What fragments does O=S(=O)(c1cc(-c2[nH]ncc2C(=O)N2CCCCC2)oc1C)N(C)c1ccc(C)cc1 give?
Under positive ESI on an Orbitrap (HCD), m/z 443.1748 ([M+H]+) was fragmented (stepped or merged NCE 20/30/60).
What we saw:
pic 84.0804 / 2
pic 86.0960 / 6
pic 120.0805 / 22
pic 121.0882 / 100
pic 324.1013 / 4
pic 443.1739 / 10
